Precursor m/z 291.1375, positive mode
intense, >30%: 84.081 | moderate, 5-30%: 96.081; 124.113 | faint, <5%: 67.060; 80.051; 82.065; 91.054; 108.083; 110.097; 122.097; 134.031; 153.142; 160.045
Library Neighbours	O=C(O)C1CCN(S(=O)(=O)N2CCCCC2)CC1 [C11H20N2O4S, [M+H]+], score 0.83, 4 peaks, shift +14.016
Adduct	[M+H]+
Candidate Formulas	C12H22N2O4S (+0.7 ppm), C12H19F5O2 (-1.0 ppm), C15H19ClN4 (+1.4 ppm), C20H18O2 (-1.6 ppm), C11H20FN4O2P (-2.0 ppm); 29 CHNOPSFCl formulas within 10 ppm
Formula	C12H22N2O4S
Fragments	124.113 C8H14N+, 96.081 C6H10N+, 84.081 C5H10N+
Diagnostic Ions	84.081 = tetrahydropyridinium (piperidine type)
Smiles	CC(C)(O)C(=O)N1CCCC(N2CCCS2(=O)=O)C1
Name	2-[1-(2-hydroxy-2-methylpropanoyl)piperidin-3-yl]-1lambda6,2-thiazolidine-1,1-dione
Instrument	Bruker timsTOF Pro 2
Collision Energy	60 eV
Ccs	158.9
